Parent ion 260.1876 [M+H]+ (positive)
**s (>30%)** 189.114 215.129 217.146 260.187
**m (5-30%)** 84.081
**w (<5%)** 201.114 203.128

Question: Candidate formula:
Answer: C14H21N5
Question: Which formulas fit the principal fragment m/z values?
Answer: 217.146 C12H17N4+, 215.129 C12H15N4+, 189.114 C10H13N4+
Question: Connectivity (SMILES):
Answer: CCc1nnc(N2CC(N(C)C)C2)c(C#N)c1CC
Question: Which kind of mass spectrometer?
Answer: Bruker timsTOF Pro 2
Question: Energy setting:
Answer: 20 eV
Question: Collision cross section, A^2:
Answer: 165.4
